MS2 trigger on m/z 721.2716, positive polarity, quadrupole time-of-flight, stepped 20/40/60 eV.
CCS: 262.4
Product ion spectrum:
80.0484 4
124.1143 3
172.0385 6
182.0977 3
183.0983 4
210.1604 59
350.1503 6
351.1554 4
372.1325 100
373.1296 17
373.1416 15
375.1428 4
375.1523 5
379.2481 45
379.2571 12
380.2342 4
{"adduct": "[2M+Na]+", "neutral_mass": "349.1426", "precursor_ion": "C40H38N6NaO6+", "formula": "C20H19N3O3", "groups": "amide; benzene ring; pyridine; pyrrolidine", "smiles": "O=C(c1cccc2ccc(O)nc12)N1CCC(OCc2ccncc2)C1"}
